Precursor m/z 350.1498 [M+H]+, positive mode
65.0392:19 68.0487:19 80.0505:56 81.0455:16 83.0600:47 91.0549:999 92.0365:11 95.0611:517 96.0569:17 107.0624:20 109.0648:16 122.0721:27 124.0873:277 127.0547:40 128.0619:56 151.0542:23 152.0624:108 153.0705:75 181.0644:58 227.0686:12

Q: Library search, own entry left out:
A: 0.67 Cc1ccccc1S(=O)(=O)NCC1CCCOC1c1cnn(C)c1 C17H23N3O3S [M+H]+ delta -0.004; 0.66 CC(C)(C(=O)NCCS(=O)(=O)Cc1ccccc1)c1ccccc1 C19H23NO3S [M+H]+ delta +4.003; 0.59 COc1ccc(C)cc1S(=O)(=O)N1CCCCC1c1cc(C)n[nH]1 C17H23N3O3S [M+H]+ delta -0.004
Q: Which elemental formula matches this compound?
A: C20H19N3O3
Q: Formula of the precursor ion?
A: C20H20N3O3+
Q: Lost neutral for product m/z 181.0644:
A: C7H11N3O2
Q: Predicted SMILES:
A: O=C(c1cc(OCc2ccccc2)ccc1O)N1CCc2[nH]ncc2C1
Q: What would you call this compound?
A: 4-(benzyloxy)-2-{1H,4H,5H,6H,7H-pyrazolo[4,3-c]pyridine-5-carbonyl}phenol
Q: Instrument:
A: Bruker timsTOF Pro 2
Q: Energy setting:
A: 60 eV
Q: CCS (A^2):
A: 182.6
